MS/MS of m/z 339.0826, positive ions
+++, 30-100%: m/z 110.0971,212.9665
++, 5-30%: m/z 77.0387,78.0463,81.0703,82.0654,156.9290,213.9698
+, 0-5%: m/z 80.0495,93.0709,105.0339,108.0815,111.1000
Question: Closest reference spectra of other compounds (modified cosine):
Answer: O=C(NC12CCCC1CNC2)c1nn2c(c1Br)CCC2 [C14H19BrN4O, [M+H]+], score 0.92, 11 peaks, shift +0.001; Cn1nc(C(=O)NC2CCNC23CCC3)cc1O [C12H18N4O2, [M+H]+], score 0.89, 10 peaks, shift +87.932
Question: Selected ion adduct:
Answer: [M+H]+
Question: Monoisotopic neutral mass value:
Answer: 338.0742
Question: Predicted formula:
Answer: C14H19BrN4O
Question: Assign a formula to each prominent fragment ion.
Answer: 212.9665 C7H6BrN2O+; 110.0971 C7H12N+; 82.0654 C5H8N+
Question: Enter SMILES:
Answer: O=C(NC12CCCC1NCC2)c1nn2c(c1Br)CCC2
Question: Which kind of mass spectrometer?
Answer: Bruker timsTOF Pro 2
Question: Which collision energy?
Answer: 60 eV
Question: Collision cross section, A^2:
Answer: 174.6
